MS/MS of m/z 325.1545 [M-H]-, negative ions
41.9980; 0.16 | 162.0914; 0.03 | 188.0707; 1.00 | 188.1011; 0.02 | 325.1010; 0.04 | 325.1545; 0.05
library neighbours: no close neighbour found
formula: C19H22N2O3
diagnostic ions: 41.9980 = cyanate
groups: alcohol, urea, benzene ring
smiles: N(CC1(O)Cc2ccccc2C1)C(=O)Nc1ccc(OCC)cc1
instrument: Orbitrap ID-X
collision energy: NCE 15
